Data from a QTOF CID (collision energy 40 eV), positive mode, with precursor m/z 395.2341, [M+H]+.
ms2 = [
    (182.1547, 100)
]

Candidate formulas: C23H35ClO3 (-1.6 ppm), C24H30N2O3 (+3.0 ppm), C22H32F2N2S (+3.5 ppm), C21H32ClFN4 (-7.9 ppm); 53 CHNOPSFCl formulas within 10 ppm
Predicted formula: C24H30N2O3
Key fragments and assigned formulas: 182.1547 C11H20NO+
Which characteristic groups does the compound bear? amide, tertiary amine, benzene ring, piperidine
Translate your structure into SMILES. CC(C(=O)Nc1ccccc1Oc1ccccc1)N1CCC2(CCOCC2)CC1
